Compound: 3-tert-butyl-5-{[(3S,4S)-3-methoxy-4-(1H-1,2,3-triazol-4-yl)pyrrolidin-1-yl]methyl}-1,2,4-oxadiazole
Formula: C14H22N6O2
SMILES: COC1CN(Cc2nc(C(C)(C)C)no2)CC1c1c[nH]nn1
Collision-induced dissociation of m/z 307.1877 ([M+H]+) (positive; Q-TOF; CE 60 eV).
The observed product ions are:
77.0389:9 78.0344:8 80.0500:35 86.0603:11 92.0505:27 93.0576:22 94.0657:39 107.0610:10 109.0528:10 121.0767:100 149.0832:29 181.1092:23
